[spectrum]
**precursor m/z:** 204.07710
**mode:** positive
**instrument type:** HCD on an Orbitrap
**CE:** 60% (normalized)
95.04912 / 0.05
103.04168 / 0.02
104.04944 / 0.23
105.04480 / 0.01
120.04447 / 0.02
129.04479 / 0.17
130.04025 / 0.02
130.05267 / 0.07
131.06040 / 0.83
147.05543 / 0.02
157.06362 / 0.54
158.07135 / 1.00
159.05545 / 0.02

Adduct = [M+H]+
Formula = C10H9N3O2
Rdbe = 8
Smiles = O=C(O)CNc1ncnc2ccccc12
